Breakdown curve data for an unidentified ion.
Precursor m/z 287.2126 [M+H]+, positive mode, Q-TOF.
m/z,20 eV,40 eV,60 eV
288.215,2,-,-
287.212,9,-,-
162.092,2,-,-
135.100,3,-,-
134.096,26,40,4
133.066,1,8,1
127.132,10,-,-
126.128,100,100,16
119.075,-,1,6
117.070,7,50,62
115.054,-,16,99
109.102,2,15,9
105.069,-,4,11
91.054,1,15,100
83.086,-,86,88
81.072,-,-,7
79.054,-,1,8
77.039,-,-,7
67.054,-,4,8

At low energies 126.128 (C8H16N+) dominates the spectrum; 91.054 (C7H7+) does so at high energies.
{"fragments": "134.096 C9H12N+, 126.128 C8H16N+, 117.070 C9H9+, 115.054 C9H7+, 109.102 C8H13+, 105.069 C8H9+, 91.054 C7H7+, 83.086 C6H11+", "formula": "C18H26N2O", "smiles": "NC(CC1CCCCC1)C(=O)NC1CC1c1ccccc1", "name": "2-amino-3-cyclohexyl-N-(2-phenylcyclopropyl)propanamide"}
